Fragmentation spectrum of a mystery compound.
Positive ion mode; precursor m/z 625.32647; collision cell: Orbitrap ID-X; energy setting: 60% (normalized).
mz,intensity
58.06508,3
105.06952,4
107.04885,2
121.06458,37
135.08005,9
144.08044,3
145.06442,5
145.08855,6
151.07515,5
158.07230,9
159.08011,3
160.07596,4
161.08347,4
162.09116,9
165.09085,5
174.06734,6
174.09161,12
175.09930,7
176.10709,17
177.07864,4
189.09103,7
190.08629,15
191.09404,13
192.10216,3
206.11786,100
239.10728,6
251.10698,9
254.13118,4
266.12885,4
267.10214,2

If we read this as [M+H]+, the neutral should be 625.32647 - 1.0073 = 624.3192 Da.
Of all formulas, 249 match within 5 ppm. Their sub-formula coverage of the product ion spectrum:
C30H48N4O8S -0.1 ppm, 100%
C33H45ClN6O4 +0.2 ppm, 100%
C32H45N6O5P +0.5 ppm, 100%
C28H42F2N8O6 -0.6 ppm, 100%
C38H44N2O6 -1.2 ppm, 100%
Rather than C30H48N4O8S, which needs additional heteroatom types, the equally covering C38H44N2O6 is selected (-1.2 ppm, RDBE 18).
Formulas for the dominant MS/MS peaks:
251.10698 C17H15O2+, loss of C21H30N2O4
206.11786 C12H16NO2+, loss of C26H29NO4
191.09404 C11H13NO2+, loss of C27H32NO4
190.08629 C11H12NO2+, loss of C27H33NO4
176.10709 C11H14NO+, loss of C27H31NO5
174.09161 C11H12NO+, loss of C27H33NO5
162.09116 C10H12NO+, loss of C28H33NO5
158.07230 C11H10O+, loss of C27H35N2O5
121.06458 C8H9O+, loss of C30H36N2O5; methoxybenzyl
Bond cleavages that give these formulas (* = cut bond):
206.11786 *C1c2cc(OC)c(OC)cc2CCN1C
162.09116 *C(Cc1ccc(OC)cc1)N(*)C
121.06458 *Cc1ccc(OC)cc1
Which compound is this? Neferine, C38H44N2O6, SMILES COc1ccc(CC2c3cc(Oc4cc(CC5c6cc(OC)c(OC)cc6CCN5C)ccc4O)c(OC)cc3CCN2C)cc1.
Based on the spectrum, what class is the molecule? Organoheterocyclic compounds > Isoquinolines and derivatives > Benzylisoquinolines
